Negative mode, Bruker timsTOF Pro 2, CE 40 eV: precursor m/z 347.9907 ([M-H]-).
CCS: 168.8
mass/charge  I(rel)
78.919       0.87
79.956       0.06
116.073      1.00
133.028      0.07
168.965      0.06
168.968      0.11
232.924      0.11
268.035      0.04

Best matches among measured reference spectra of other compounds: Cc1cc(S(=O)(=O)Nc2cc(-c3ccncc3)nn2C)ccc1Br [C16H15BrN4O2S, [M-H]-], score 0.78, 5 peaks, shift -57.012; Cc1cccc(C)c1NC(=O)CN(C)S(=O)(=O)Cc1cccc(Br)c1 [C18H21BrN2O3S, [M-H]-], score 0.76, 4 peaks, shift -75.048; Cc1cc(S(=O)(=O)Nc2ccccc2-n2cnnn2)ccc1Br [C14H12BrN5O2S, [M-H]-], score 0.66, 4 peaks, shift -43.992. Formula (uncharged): C12H16BrNO4S. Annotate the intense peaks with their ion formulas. 116.073 C5H10NO2-; 79.956 O3S-; 78.919 Br-. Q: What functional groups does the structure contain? carboxylic acid; sulfonamide; benzene ring; aryl bromide. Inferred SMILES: CCCN(CC(=O)O)S(=O)(=O)Cc1ccc(Br)cc1.
